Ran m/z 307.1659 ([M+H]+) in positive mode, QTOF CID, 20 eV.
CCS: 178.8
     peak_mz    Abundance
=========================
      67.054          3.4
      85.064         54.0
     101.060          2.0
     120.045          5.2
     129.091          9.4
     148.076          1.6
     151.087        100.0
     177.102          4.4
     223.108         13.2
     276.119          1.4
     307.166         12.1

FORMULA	C16H22N2O4
SMILES	CNC(=O)c1ccc(NC(=O)C(C)OCC2CCCO2)cc1
